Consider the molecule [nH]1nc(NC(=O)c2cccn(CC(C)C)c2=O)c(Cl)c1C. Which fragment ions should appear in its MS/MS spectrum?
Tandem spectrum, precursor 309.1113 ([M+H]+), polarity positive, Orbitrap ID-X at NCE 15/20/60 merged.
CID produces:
strong (>30%): 122.0234 140.0339 196.0970 309.1119
medium (5-30%): 57.0696 112.0390 178.0865
